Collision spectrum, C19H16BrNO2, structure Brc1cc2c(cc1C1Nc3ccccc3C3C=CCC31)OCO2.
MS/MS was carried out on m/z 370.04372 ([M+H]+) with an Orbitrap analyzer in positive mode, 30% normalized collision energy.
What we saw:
S (30-100%) | 106.06513 [C7H8N+],130.06519 [C9H8N+],170.09663 [C12H12N+],212.95485 [C8H6BrO2+],224.07102 [C14H10NO2+],290.11805 [C19H16NO2+]
M (5-30%) | 118.06512 [C8H8N+],135.04415 [C8H7O2+],144.08089 [C10H10N+],156.08087 [C11H10N+],168.08101 [C12H10N+],225.07882 [C14H11NO2+],291.12596 [C19H17NO2+],370.04358 [C19H17BrNO2+]
W (0-5%) | 173.06006,303.99732 [C14H11BrNO2+]
